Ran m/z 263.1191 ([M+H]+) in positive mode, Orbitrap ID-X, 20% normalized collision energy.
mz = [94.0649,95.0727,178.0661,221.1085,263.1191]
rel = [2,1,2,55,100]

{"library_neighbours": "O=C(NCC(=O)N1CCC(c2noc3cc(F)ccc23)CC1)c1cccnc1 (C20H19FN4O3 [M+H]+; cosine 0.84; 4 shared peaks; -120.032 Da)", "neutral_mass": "262.1118", "candidate_formulas": "C14H15FN2O2 (+0.3 ppm), C6H17ClF2N6O (-0.8 ppm), C16H19ClO (-2.4 ppm), C11H19ClF4 (+2.6 ppm), C9H16ClFN6 (+3.5 ppm); 10 CHNOPSFCl formulas within 5 ppm", "formula": "C14H15FN2O2", "fragments": "221.1085 C12H14FN2O+", "smiles": "CC(=O)N1CCC(c2noc3ccc(F)cc23)CC1"}
